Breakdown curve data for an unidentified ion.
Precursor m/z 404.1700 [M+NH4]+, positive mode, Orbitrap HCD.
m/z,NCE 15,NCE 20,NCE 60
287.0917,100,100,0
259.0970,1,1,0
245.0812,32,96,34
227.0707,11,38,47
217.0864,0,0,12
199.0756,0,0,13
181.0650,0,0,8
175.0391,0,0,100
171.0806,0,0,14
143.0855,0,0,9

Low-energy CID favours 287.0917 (C16H15O5+), whereas high-energy CID favours 175.0391 (C10H7O3+).
Annotated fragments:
287.0917 C16H15O5+; 245.0812 C14H13O4+; 227.0707 C14H11O3+; 217.0864 C13H13O3+; 199.0756 C13H11O2+; 175.0391 C10H7O3+; 171.0806 C12H11O+
Based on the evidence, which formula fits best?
C21H22O7
Ontology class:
Coumarins and derivatives / Pyranocoumarins
Enter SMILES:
CC=C(C)C(=O)OC1c2c(ccc3ccc(=O)oc23)OC(C)(C)C1OC(C)=O
Name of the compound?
Pteryxin
